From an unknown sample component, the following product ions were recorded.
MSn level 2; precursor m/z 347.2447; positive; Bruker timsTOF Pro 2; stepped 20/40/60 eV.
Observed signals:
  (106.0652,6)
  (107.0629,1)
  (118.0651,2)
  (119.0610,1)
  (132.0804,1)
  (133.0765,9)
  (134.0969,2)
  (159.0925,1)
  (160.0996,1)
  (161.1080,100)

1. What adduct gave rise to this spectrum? [M+H]+
2. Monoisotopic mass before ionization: 346.2369
3. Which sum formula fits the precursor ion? C19H31N4O2+
4. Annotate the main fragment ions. 161.1080 C10H13N2+, 133.0765 C8H9N2+, 106.0652 C7H8N+
5. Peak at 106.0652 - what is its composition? C7H8N+
6. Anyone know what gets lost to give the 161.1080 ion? C9H18N2O2
7. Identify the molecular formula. C19H30N4O2
8. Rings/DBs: 7
9. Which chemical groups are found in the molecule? amide, alcohol, tertiary amine, aniline nitrogen, pyridine, piperidine, pyrrolidine
10. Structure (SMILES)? CN(C)C(=O)CC1(O)CCCN(Cc2ccc(N3CCCC3)nc2)C1
